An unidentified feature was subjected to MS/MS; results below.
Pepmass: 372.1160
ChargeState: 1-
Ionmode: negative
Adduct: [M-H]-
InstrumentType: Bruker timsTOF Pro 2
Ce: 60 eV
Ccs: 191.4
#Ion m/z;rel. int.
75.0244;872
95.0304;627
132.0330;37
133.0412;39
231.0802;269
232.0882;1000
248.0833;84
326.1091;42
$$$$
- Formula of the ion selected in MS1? C22H15FN3O2-
- Top-ranked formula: C22H16FN3O2
- How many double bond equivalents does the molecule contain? 16
- Functional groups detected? amide, benzene ring, aryl fluoride
- Give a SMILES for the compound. Cc1ccc(-c2nc3ccccc3nc2O)c(NC(=O)c2ccccc2F)c1
